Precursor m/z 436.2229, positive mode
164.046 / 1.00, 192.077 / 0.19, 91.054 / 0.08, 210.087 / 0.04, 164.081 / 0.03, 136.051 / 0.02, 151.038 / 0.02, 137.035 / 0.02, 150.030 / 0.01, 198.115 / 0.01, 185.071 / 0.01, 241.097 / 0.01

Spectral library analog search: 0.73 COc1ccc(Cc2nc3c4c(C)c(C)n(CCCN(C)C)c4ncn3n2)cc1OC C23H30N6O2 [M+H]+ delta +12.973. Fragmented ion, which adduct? [M+H]+. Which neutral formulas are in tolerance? C25H29N3O4 (-0.4 ppm), C21H33F3NO3P (+1.4 ppm), C18H26FN9O3 (+3.1 ppm); 55 CHNOPSFCl formulas within 5 ppm. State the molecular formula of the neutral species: C25H29N3O4. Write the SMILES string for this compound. CC(C)OCCCN1CC2=C(C1=O)C(c1ccc(OCc3ccccc3)cc1)NC(=O)N2. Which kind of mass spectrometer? Orbitrap ID-X. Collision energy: 60% (normalized).
